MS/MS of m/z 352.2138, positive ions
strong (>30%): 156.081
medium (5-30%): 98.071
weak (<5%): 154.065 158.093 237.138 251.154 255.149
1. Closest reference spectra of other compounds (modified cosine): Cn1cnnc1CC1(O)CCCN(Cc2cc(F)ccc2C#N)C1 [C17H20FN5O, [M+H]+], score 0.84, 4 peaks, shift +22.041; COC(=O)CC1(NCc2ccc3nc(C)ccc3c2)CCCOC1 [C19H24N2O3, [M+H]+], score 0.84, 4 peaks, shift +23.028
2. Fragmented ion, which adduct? [M+H]+
3. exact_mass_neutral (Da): 351.2059
4. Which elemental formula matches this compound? C20H25N5O
5. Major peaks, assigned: 156.081 C11H10N+; 98.071 C4H8N3+
6. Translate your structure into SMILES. Cc1cc(CN2CCCC(O)(Cc3nncn3C)C2)cc2cccnc12
7. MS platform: Bruker timsTOF Pro 2
8. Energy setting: 40 eV
9. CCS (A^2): 185.5
